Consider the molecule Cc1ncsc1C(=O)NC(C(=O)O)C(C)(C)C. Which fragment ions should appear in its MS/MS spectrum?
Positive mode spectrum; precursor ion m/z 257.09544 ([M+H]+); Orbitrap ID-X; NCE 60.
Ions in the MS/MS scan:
100.02111 999 C4H6NS+
126.00037 747 C5H4NOS+
79.02083 657
70.99465 442
86.09604 401 C5H12N+
73.01026 381
98.00546 221 C4H4NS+
69.06945 202 C5H9+
